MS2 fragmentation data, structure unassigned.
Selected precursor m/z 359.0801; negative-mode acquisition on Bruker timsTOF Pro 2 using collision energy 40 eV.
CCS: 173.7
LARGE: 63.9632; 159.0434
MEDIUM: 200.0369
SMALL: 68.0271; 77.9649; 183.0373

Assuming [M-H]-, what neutral mass results? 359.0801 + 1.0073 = 360.0874 Da.
Considering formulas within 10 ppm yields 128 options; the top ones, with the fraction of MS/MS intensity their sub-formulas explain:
C10H21ClN4O6S +1.0 ppm, 100%
C14H15F3N4O2S +1.7 ppm, 100%
C12H12N10O2S +2.3 ppm, 100%
Spectrum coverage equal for C14H15F3N4O2S and C12H12N10O2S. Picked C14H15F3N4O2S, +1.7 ppm, RDBE 8.
Here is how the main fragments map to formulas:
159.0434 C8H6F3-, loss of C6H8N4O2S
63.9632 O2S-, loss of C14H14F3N4
The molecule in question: N-{5H,6H,7H,8H-[1,2,4]triazolo[1,5-a]pyridin-8-yl}-1-[2-(trifluoromethyl)phenyl]methanesulfonamide (C14H15F3N4O2S), SMILES O=S(=O)(Cc1ccccc1C(F)(F)F)NC1CCCn2ncnc21.
